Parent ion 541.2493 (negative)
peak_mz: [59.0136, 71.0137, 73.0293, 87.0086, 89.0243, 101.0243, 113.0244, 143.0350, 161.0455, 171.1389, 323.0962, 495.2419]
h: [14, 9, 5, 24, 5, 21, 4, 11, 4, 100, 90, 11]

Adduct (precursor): [M+HCOO]-. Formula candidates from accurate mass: C17H34F2N10O3S (+1.4 ppm), C25H38FN2O5P (+1.7 ppm), C22H40O12 (-1.8 ppm), C19H40F4N4O2S2 (-3.6 ppm), C24H35ClF2N6O (-3.6 ppm); 104 CHNOPSFCl formulas within 5 ppm. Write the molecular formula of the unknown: C22H40O12. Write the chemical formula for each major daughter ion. 171.1389 C10H19O2-, 143.0350 C6H7O4-, 101.0243 C4H5O3-, 89.0243 C3H5O3-, 87.0086 C3H3O3-, 73.0293 C3H5O2-, 71.0137 C3H3O2-, 59.0136 C2H3O2-. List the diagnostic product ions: 171.1389 = fatty acyl carboxylate 10:0; 113.0244 = hexuronic-acid or hexose ring fragment; 59.0136 = acetate or sugar cross-ring ion. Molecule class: Lipids and lipid-like molecules / Saccharolipids. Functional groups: ester, alcohol, glycoside. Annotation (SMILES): C(OC(=O)CCCCCCC(C)C)C1OC(OC2OC(CO)C(O)C(O)C2O)C(O)C(O)C1O. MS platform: Orbitrap ID-X, MSn scans merged into one pseudo-MS2. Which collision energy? merged NCE 20/30/40/60.
